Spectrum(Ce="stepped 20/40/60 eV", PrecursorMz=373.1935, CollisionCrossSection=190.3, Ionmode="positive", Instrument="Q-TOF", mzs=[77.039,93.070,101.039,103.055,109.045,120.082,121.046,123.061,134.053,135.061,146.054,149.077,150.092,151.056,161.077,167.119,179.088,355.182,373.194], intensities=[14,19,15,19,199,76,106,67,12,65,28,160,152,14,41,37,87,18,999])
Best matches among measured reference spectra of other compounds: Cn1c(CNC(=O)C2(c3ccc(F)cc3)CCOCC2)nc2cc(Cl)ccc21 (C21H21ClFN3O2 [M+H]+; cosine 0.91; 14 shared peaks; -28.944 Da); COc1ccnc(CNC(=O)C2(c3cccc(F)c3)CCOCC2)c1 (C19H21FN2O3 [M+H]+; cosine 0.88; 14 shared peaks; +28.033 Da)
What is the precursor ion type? [M+H]+
What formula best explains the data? C21H25FN2O3
Precursor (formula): C21H26FN2O3+
List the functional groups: amide, methoxy, benzene ring, pyridine, aryl fluoride
Any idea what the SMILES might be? COc1c(C)cnc(CNC(=O)C2(c3ccc(F)cc3)CCOCC2)c1C
